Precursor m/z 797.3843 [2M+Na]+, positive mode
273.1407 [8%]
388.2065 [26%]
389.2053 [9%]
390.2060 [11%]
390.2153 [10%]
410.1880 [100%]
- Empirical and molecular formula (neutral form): C21H29N3O2S
- Instrument: Bruker timsTOF Pro 2
- Which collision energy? 40 eV
- Collision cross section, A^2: 268.9
